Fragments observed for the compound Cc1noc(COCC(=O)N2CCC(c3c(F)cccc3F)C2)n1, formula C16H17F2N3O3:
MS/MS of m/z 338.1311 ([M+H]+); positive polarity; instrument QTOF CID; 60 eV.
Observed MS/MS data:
[67.0425,3%] "C4H5N+"; [69.0455,3%] "C3H5N2+"; [97.0397,21%] "C4H5N2O+"; [127.0357,100%] "C7H5F2+"; [133.0451,3%] "C9H6F+"; [139.0355,4%] "C8H5F2+"; [147.0604,3%] "C10H8F+"; [153.0519,2%] "C9H7F2+"; [167.0672,18%] "C10H9F2+"; [182.0780,4%] "C10H10F2N+"; [196.0938,12%] "C11H12F2N+"
